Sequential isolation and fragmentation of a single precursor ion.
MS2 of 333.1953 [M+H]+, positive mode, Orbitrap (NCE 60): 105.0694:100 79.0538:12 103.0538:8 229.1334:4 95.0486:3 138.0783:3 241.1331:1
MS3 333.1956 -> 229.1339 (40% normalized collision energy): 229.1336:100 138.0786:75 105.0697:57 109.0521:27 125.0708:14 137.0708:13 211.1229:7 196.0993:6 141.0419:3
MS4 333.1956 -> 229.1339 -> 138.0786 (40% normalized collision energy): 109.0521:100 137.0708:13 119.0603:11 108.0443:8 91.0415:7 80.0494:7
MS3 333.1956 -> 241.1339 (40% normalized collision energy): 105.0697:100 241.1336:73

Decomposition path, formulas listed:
C22H25N2O+ -(C8H8)-> C14H17N2O+ -(C7H7)-> C7H10N2O+
C22H25N2O+ -(C7H8)-> C15H17N2O+
Molecular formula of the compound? C22H24N2O. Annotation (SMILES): Cc1cc(NCCc2ccccc2)cc(=O)n1CCc1ccccc1.
